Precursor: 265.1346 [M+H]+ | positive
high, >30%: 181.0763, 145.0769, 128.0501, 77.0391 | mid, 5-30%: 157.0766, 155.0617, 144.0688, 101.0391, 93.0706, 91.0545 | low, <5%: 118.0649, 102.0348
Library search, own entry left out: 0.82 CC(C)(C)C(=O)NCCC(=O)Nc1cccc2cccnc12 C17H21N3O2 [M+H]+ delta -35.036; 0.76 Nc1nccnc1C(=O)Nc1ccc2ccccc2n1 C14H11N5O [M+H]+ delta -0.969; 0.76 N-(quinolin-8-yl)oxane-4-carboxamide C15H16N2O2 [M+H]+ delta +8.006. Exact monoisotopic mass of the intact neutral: 264.1263. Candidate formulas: C7H17FN8S (-2.9 ppm), C17H16N2O (+4.0 ppm), C11H18F2N2O3 (-4.6 ppm), C7H14F2N8O (+5.5 ppm); 15 CHNOPSFCl formulas within 10 ppm. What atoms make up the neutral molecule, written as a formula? C17H16N2O. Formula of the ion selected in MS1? C17H17N2O+. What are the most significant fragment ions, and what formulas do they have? 181.0763 C12H9N2+, 145.0769 C9H9N2+, 128.0501 C9H6N+. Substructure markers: 77.0391 = phenyl. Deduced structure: O=C(Nc1cccc2cccnc12)C1CC2C=CC1C2. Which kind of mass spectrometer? Bruker timsTOF Pro 2. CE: 60 eV.
